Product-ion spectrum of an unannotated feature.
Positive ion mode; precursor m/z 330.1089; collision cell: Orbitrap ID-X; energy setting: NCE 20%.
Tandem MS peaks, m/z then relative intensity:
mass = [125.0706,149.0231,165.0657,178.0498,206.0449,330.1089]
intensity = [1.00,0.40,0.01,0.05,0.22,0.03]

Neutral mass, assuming [M+H]+: 330.1089 - 1.0073 = 329.1016 Da.
Mass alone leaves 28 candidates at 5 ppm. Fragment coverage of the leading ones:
C16H15N3O5 +1.4 ppm, 100%
C13H16FN3O6 -2.1 ppm, 100%
C11H16ClN7O3 +4.0 ppm, 100%
C10H16N7O4P +4.5 ppm, 100%
Result: C16H15N3O5 (+1.4 ppm, RDBE 11). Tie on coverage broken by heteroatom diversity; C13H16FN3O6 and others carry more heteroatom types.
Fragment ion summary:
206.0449 C10H8NO4+, loss of C6H8N2O
178.0498 C9H8NO3+, loss of C7H8N2O2
149.0231 C8H5O3+, loss of C8H11N3O2
125.0706 C6H9N2O+, loss of C10H7NO4
Structure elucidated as CC(=NNC(=O)CNC(=O)c1ccc2c(c1)OCO2)c1ccco1; its formula is C16H15N3O5.
